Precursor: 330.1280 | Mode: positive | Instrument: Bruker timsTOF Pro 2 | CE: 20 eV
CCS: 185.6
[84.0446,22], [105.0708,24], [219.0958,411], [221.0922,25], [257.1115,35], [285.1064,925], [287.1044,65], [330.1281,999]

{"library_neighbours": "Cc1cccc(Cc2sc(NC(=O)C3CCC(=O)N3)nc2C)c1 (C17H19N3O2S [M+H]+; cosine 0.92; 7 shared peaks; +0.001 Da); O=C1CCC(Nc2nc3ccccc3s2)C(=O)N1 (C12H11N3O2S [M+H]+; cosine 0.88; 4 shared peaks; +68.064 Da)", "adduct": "[M+H]+", "candidate_formulas": "C17H16F5N (+1.3 ppm), C15H13F2N7 (+2.0 ppm), C17H19N3O2S (+2.8 ppm), C12H19F4N3OS (+6.8 ppm), C14H15N7O3 (-8.9 ppm); 53 CHNOPSFCl formulas within 10 ppm", "formula": "C17H19N3O2S", "precursor_ion": "C17H20N3O2S+", "fragments": "285.1064 C16H17N2OS+, 257.1115 C15H17N2S+, 219.0958 C12H15N2S+", "smiles": "Cc1ccc(Cc2sc(NC(=O)C3CCC(=O)N3)nc2C)cc1"}
